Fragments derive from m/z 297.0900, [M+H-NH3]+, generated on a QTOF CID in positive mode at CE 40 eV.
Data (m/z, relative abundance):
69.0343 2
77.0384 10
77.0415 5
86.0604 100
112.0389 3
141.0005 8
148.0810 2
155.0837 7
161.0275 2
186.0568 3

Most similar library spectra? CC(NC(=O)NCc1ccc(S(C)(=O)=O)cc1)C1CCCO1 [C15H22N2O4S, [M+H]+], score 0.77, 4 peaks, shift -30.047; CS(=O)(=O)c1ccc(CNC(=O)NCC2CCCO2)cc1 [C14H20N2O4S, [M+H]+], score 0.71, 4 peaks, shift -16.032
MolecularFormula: C13H19N3O4S
Annotated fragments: 141.0005 C6H5O2S+; 86.0604 C4H8NO+; 77.0384 C6H5+
Best-matching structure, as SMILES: NC(=O)CCCNC(=O)NCCS(=O)(=O)c1ccccc1
What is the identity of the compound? 4-({[2-(benzenesulfonyl)ethyl]carbamoyl}amino)butanamide
